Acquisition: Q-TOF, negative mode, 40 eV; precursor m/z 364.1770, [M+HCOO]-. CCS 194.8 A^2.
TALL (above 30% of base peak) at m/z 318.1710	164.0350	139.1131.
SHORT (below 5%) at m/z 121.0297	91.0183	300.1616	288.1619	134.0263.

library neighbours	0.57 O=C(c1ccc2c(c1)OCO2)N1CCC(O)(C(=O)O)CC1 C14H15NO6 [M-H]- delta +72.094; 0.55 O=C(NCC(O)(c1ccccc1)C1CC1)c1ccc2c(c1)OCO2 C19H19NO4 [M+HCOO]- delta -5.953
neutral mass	319.1784
candidate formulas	C18H25NO4 (+1.4 ppm), C11H22F5N5 (-2.3 ppm), C8H23F2N7O4 (+2.6 ppm), C16H24F3NO2 (+9.0 ppm), C15H29NO4S (-9.2 ppm); 21 CHNOPSFCl formulas within 10 ppm
formula	C18H25NO4
precursor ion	C19H26NO6-
groups	amide, alcohol, benzene ring
smiles	O=C(NCC(CO)CC1CCCCC1)c1ccc2c(c1)OCO2
